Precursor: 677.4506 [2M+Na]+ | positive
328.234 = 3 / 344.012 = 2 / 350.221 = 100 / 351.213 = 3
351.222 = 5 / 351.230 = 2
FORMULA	C20H29N3O
FRAGMENTS	350.221 C20H29N3NaO+
INSTRUMENT	Bruker timsTOF Pro 2
COLLISION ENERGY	40 eV
CCS	252.5
